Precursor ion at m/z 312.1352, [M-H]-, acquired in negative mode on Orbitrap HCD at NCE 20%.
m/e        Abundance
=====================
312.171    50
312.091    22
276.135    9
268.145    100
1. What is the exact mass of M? 313.1426
2. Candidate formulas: C17H19N3O3 (-0.5 ppm), C14H23ClF3NO (+1.4 ppm), C12H20ClN7O (+2.2 ppm), C11H20N7O2P (+2.8 ppm), C12H19F4N3O2 (+3.6 ppm); 17 CHNOPSFCl formulas within 5 ppm
3. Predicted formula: C17H19N3O3
